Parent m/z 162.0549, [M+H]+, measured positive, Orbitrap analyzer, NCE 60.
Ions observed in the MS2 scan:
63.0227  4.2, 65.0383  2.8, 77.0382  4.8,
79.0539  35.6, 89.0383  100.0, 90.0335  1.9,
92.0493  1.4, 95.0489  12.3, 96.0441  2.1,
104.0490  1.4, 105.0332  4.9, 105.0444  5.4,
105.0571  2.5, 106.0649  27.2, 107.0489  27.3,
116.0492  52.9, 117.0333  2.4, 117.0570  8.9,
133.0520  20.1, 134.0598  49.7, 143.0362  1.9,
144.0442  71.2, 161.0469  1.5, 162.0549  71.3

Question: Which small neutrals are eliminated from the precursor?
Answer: H2O (water) to 144.0442, CO (carbon monoxide) to 134.0598
Question: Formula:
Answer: C9H7NO2
Question: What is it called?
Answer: Jineol
Question: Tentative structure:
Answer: c1cc(O)c2ncc(O)cc2c1
Question: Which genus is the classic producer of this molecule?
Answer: Scolopendra
